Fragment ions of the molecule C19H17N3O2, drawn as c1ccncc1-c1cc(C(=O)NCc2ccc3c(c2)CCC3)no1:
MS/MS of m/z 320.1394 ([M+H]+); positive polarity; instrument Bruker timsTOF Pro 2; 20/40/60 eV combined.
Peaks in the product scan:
mass=79.0432, height=8 (C5H5N+); mass=80.0505, height=4 (C5H6N+); mass=91.0555, height=2 (C7H7+); mass=92.0508, height=3;
mass=105.0461, height=3; mass=106.0297, height=3; mass=119.0617, height=3 (C7H7N2+); mass=129.0457, height=6 (C8H5N2+);
mass=131.0865, height=6 (C10H11+); mass=147.0566, height=100 (C8H7N2O+); mass=320.1399, height=20 (C19H18N3O2+)
Ion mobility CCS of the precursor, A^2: 197.4
